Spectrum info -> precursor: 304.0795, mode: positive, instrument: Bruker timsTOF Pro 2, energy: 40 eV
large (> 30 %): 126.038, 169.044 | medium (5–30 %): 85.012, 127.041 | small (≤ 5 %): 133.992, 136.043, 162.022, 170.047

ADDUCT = [M+H]+
NEUTRAL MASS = 303.0711
PRECURSOR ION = C11H18N3O3S2+
FRAGMENTS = 169.044 C7H9N2OS+, 126.038 C6H8NS+, 85.012 C4H5S+
FORMULA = C11H17N3O3S2
RDBE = 5
GROUPS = urea, thiazole
SMILES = Cc1nc(CCNC(=O)N2CCS(=O)(=O)CC2)cs1
NAME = N-[2-(2-methyl-1,3-thiazol-4-yl)ethyl]-1,1-dioxo-1lambda6-thiomorpholine-4-carboxamide
